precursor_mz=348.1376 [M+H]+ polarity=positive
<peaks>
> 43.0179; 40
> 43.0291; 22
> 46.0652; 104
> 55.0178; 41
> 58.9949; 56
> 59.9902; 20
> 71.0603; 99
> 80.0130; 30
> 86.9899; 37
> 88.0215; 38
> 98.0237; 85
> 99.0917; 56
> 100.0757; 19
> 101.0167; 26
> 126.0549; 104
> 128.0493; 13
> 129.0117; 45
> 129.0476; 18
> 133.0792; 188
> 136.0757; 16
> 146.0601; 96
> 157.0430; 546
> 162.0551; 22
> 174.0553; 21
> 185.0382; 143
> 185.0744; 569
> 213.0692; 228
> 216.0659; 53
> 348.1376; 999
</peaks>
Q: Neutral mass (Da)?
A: 347.1304
Q: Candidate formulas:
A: C17H21N3O3S (-0.1 ppm), C14H25ClF3NOS (+1.7 ppm), C11H24Cl2FN5O2 (+3.5 ppm); 38 CHNOPSFCl formulas within 5 ppm
Q: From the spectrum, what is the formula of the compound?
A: C17H21N3O3S
Q: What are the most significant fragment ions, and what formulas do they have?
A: 213.0692 C9H13N2O2S+, 185.0744 C8H13N2OS+, 185.0382 C7H9N2O2S+, 157.0430 C6H9N2OS+, 133.0792 C5H13N2S+, 126.0549 C6H8NO2+, 71.0603 C3H7N2+, 46.0652 C2H8N+
Q: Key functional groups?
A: amide, lactam, ketone, thioether, benzene ring
Q: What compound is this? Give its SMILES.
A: CCN=C1SC(CC(=O)Nc2ccc(C(C)=O)cc2)C(=O)N1CC
Q: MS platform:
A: Orbitrap ID-X, MSn scans merged into one pseudo-MS2
Q: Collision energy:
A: stepped or merged NCE 20/30/40/45/60
